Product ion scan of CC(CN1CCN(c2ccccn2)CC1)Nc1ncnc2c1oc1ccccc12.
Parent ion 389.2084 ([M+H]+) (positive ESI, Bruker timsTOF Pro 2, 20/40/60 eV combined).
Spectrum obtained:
# s [>30%]
226.098, 389.209
# m [5-30%]
121.077, 147.092, 185.068, 186.067, 204.150
Collision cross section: 198.6
